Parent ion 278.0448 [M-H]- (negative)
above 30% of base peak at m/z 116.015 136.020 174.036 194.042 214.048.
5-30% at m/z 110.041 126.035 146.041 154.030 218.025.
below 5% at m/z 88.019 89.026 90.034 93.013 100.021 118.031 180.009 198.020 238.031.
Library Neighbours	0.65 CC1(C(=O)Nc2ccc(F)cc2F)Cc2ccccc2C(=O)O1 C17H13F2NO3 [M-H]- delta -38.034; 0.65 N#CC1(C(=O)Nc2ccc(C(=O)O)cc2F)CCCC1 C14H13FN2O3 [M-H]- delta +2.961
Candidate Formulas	C11H9F4NO3 (+0.8 ppm), C8H14Cl2F3N3 (+1.4 ppm), C8H10FN3O7 (+6.4 ppm); 41 CHNOPSFCl formulas within 10 ppm
Formula	C11H9F4NO3
Precursor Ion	C11H8F4NO3-
Smiles	CC(C(=O)Nc1ccc(C(=O)O)cc1F)C(F)(F)F
Instrument	Bruker timsTOF Pro 2
Collision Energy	40 eV
Ccs	152.2
